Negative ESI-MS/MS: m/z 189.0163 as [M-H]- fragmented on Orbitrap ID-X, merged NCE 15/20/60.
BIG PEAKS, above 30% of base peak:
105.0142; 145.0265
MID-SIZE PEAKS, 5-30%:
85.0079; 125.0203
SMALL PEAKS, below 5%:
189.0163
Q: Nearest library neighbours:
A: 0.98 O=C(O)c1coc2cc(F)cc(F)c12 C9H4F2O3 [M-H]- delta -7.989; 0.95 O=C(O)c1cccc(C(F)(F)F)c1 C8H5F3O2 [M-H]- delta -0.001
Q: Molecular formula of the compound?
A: C8H5F3O2
Q: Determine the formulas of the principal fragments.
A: 145.0265 C7H4F3-; 125.0203 C7H3F2-; 105.0142 C7H2F-
Q: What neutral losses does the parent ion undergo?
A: CO2 (carbon dioxide) to 145.0265
Q: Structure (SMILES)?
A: O=C(O)c1ccc(C(F)F)cc1F
